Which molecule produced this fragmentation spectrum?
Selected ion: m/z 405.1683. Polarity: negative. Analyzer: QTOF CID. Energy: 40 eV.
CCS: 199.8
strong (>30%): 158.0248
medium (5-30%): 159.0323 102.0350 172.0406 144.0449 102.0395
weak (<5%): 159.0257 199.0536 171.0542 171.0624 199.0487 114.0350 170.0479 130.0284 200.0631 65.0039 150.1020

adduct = [M-H]-
formula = C21H22N6O3
smiles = Cc1noc2nc(-c3ccco3)cc(C(=O)NCCc3nnc4n3CCCCC4)c12
